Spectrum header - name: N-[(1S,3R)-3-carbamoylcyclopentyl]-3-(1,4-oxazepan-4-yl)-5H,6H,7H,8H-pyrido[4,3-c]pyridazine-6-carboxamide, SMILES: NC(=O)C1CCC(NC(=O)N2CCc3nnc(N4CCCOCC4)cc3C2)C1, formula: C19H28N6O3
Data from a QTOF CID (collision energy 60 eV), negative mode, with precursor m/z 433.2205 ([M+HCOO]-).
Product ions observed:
    110.062	200
    127.088	999
    132.031	88
    133.067	64
    148.051	44
    150.067	101
    175.098	242
    175.104	136
    233.140	206
    259.115	48
